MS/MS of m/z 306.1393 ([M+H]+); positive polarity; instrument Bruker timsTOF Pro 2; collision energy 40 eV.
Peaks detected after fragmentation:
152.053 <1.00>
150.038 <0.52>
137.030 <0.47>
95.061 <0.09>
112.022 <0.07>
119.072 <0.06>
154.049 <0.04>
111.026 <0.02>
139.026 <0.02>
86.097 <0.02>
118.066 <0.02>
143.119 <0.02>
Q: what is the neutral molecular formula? C14H19N5OS
What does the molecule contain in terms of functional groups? urea, pyrazole, thiazole
Structure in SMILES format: Cc1csc(C(NC(=O)NCc2ccnn2C)C2CC2)n1
